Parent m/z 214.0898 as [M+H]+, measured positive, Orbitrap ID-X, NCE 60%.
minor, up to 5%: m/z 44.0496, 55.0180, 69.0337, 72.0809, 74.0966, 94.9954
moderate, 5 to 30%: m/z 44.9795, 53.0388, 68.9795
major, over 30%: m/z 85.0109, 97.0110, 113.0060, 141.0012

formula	C10H15NO2S
smiles	CCN(CC)Cc1ccc(C(=O)O)s1
